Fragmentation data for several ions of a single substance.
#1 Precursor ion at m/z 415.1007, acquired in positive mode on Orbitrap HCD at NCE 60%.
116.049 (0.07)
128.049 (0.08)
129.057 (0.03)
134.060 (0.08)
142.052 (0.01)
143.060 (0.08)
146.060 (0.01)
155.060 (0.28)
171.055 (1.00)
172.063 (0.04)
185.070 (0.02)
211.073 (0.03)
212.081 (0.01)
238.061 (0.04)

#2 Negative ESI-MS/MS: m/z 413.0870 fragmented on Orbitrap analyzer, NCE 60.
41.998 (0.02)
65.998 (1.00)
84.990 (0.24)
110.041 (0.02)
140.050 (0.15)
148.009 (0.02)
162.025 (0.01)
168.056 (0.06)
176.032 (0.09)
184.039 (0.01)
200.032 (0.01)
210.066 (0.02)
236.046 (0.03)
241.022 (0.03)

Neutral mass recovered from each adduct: 414.0934 from 415.1007 as [M+H]+, 414.0943 from 413.0870 as [M-H]-.
FORMULA: C20H13F3N4O3
FRAGMENTS: from the [M+H]+ precursor, 238.061 C13H8N3O2+; 134.060 C8H8NO+; 128.049 C9H6N+; 116.049 C8H6N+
SMILES: O=C(Cc1nnc(-c2ccc3ncccc3c2)o1)Nc1ccc(OC(F)(F)F)cc1
